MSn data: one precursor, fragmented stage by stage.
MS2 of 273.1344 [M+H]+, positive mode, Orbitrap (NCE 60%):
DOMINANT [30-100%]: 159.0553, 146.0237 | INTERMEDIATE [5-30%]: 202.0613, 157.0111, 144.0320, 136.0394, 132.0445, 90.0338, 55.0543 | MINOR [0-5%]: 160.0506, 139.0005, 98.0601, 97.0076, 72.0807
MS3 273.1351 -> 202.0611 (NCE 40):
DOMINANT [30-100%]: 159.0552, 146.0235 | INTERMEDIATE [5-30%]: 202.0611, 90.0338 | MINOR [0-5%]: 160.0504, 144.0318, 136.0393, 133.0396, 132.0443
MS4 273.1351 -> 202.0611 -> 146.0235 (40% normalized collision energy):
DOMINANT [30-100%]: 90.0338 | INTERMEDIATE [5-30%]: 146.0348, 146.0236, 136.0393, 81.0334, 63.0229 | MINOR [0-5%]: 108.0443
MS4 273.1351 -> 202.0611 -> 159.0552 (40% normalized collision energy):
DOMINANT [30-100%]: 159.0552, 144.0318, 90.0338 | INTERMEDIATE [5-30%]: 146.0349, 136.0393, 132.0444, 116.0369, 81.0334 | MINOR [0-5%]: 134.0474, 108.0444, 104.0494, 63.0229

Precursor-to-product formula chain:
C14H17N4O2+ -(C4H9N)-> C10H8N3O2+ -(C2H4N2)-> C8H4NO2+
C14H17N4O2+ -(C4H9N)-> C10H8N3O2+ -(CHNO)-> C9H7N2O+
- Predicted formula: C14H16N4O2
- Elucidated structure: Cc1nnc(-c2ccc(NC(=O)N3CCCC3)cc2)o1
